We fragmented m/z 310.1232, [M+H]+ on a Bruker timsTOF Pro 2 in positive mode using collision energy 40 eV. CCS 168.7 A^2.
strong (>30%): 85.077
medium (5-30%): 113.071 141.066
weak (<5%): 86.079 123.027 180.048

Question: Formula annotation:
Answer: C14H19N3O3S
Question: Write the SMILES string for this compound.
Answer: N1CCN(CC(=O)N2CCOC(c3cccs3)C2)C(=O)C1
